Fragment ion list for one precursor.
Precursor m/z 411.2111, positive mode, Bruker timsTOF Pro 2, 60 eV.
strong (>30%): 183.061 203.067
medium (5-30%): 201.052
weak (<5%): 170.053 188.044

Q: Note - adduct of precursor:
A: [M+H]+
Q: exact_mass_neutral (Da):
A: 410.2031
Q: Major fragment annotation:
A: 203.067 C13H9F2+, 201.052 C13H7F2+, 183.061 C13H8F+
Q: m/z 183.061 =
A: C13H8F+
Q: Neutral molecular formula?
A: C22H24F2N6
Q: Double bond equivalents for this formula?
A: 13
Q: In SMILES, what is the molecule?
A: Fc1ccc(C(c2ccc(F)cc2)N2CCN(Cc3nnnn3C3CC3)CC2)cc1
